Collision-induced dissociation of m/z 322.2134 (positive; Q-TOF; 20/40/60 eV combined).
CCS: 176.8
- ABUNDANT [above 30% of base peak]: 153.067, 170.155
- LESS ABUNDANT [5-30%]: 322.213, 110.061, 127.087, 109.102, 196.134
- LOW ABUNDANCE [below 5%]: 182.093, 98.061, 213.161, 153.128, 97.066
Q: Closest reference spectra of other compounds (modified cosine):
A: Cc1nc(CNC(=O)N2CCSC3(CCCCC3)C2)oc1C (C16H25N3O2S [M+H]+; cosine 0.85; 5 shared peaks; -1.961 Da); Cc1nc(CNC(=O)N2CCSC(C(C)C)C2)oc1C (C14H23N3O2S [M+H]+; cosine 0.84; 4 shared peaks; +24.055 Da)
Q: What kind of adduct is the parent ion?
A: [M+H]+
Q: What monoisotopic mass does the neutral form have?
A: 321.2052
Q: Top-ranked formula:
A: C17H27N3O3
Q: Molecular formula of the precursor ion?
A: C17H28N3O3+
Q: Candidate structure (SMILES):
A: Cc1cc(CCNC(=O)N2CC3(CCOCC3)C2C(C)C)on1
